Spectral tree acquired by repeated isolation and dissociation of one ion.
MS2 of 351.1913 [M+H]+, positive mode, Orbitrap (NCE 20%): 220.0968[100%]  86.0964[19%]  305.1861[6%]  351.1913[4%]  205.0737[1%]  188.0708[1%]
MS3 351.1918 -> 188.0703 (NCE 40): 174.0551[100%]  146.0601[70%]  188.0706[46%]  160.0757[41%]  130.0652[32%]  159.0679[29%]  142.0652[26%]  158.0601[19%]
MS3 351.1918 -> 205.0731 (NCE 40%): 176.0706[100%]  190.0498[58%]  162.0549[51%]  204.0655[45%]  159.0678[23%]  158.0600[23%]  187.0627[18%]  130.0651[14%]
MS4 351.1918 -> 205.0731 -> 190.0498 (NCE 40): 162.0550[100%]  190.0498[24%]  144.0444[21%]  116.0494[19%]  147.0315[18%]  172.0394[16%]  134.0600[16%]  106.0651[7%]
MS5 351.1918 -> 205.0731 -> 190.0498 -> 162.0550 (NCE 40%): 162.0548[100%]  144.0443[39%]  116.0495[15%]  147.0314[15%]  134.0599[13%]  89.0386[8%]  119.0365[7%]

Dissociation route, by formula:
C18H27N2O5+ -(C7H17NO3)-> C11H10NO2+
C18H27N2O5+ -(C7H16NO2)-> C11H11NO3+ -(CH3)-> C10H8NO3+ -(CO)-> C9H8NO2+
Suggest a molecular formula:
C18H26N2O5
SMILES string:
COc1cc2c(cc1OC)CN(C(=O)NC(CC(C)C)C(=O)O)CC2
